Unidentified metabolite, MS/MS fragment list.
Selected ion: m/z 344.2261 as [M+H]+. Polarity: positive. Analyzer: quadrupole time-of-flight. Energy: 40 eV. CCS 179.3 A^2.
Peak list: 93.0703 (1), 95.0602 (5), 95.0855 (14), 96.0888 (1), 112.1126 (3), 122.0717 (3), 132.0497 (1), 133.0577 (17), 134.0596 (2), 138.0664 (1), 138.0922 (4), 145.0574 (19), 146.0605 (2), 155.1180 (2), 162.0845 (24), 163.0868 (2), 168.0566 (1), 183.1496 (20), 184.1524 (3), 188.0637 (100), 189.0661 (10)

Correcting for [M+H]+, the parent compound comes out at 344.2261 - 1.0073 = 343.2188 Da.
Formula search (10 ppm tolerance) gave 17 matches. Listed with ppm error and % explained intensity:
C18H31ClFN3 -0.7 ppm, 57%
C16H27F2N5O +1.3 ppm, 94%
C19H26FN5 +4.7 ppm, 79%
Peak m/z 145.0574 is consistent with C6H7F2N2+, a subformula of C16H27F2N5O but not of C19H26FN5.
Best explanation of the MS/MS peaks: C16H27F2N5O (+1.3 ppm, RDBE 5).
Proposed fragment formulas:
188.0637 C7H8F2N3O+, loss of C9H20N2
183.1496 C10H19N2O+, loss of C6H9F2N3
162.0845 C6H10F2N3+, loss of C10H18N2O
145.0574 C6H7F2N2+, loss of C10H21N3O
138.0922 C8H12NO+, loss of C8H16F2N4
133.0577 C5H7F2N2+, loss of C11H21N3O
95.0855 C7H11+, loss of C9H17F2N5O
95.0602 C5H7N2+, loss of C11H21F2N3O
Product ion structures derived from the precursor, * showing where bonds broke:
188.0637 *C(=O)NCCc1nccn1C(F)F
183.1496 *C(=O)NCC1(N(C)C)CCCCC1
162.0845 *NCCc1nccn1C(F)F
145.0574 *CCc1nccn1C(F)F
Everything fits CN(C)C1(CNC(=O)NCCc2nccn2C(F)F)CCCCC1, a C16H27F2N5O molecule.
